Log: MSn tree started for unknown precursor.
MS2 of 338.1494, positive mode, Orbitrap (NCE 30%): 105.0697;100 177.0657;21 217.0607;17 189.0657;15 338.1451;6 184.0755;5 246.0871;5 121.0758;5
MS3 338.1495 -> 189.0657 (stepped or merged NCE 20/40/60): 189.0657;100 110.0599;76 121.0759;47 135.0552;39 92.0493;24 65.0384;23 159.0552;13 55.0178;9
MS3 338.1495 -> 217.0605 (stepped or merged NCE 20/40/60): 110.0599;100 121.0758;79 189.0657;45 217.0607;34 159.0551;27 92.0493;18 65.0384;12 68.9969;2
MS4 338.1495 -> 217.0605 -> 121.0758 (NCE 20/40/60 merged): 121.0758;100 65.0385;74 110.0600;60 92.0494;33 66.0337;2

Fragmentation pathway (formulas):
C19H20N3O3+ -(C9H11NO)-> C10H9N2O2+
C19H20N3O3+ -(C8H11N)-> C11H9N2O3+
Adduct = [M+H]+
Formula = C19H19N3O3
Smiles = Cc1ccc(CNC(=O)COc2cc(=O)n3cccc(C)c3n2)cc1
